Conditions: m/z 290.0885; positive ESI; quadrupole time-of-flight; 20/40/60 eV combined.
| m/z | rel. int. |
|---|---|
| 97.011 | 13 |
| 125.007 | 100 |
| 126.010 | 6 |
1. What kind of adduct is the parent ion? [M+H]+
2. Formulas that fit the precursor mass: C12H19NO3S2 (+2.0 ppm), C14H18Cl2FN (+4.1 ppm), C13H7N9 (-4.2 ppm), C10H16N3O5P (-5.3 ppm), C12H11F4N3O (-9.0 ppm); 36 CHNOPSFCl formulas within 10 ppm
3. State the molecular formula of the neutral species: C12H19NO3S2
4. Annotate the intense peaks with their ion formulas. 125.007 C6H5OS+, 97.011 C5H5S+
5. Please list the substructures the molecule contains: amide; sulfone; thiophene
6. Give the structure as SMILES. CCN(C(=O)c1cscc1C)C(C)CS(C)(=O)=O
